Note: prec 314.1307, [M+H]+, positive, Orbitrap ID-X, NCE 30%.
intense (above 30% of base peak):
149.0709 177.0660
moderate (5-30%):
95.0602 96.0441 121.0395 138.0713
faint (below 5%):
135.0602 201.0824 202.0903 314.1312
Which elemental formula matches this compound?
C17H16FN3O2
Precursor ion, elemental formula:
C17H17FN3O2+
Fragmentation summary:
177.0660 C9H9N2O2+, 149.0709 C8H9N2O+, 138.0713 C8H9FN+, 121.0395 C6H5N2O+, 95.0602 C5H7N2+
SMILES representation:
CN1C(=O)CC(C(=O)Nc2ccncc2)C1c1ccc(F)cc1
